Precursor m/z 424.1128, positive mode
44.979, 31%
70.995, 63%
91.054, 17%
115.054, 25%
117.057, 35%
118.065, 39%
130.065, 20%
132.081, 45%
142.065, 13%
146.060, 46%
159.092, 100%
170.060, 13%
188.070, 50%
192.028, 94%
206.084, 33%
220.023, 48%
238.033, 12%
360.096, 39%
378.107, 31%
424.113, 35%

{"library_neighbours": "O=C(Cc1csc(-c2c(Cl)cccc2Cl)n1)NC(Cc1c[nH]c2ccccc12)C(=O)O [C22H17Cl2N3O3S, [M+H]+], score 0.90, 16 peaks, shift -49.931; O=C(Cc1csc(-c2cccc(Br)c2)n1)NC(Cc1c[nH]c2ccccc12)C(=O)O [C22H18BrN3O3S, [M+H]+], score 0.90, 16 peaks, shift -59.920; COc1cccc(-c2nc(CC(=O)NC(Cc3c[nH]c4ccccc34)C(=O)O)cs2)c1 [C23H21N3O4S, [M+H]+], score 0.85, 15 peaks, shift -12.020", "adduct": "[M+H]+", "formula": "C22H18FN3O3S", "rdbe": "15", "smiles": "c1(CC(NC(=O)Cc2csc(-c3ccc(F)cc3)n2)C(=O)O)c[nH]c2ccccc12", "instrument": "Orbitrap ID-X, MSn scans merged into one pseudo-MS2", "collision_energy": "NCE 20/30/40/60 merged"}
